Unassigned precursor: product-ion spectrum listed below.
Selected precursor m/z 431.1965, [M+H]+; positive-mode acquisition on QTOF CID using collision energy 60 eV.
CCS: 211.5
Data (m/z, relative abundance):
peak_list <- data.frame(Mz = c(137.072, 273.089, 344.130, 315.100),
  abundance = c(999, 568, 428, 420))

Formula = C21H27ClN6O2
Smiles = CN1CCN(c2cc(NCC(c3ccc(Cl)cc3)N3CCOCC3)ncn2)CC1=O
